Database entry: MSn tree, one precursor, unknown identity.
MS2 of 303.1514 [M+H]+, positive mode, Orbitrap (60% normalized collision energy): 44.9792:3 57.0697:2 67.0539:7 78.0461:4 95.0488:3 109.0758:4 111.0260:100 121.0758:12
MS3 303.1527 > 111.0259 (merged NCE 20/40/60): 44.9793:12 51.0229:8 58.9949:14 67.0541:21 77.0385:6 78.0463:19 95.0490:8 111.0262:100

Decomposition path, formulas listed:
C17H23N2OS+ -(C11H16N2O)-> C6H7S+
Q: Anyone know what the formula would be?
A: C17H22N2OS
Q: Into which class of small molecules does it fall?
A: Benzenoids / Benzene and substituted derivatives
Q: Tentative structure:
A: CCCCC(=O)Nc1ccc(NCc2ccc(C)s2)cc1
